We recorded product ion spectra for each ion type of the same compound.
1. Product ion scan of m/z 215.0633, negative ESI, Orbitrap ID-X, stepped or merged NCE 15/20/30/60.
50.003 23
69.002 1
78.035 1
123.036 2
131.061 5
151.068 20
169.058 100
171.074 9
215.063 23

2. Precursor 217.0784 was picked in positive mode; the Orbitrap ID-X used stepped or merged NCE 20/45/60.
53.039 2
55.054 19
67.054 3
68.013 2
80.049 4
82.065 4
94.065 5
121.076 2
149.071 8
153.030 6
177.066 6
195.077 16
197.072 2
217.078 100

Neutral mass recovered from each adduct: 216.0706 from 215.0633 as [M-H]-, 216.0711 from 217.0784 as [M+H]+.
formula: C9H10F2N2O2
fragments: from the [M+H]+ precursor, 177.066 C9H9N2O2+; 149.071 C8H9N2O+; 55.054 C4H7+
smiles: O=C(O)c1c(C(F)F)nc2n1CCCC2
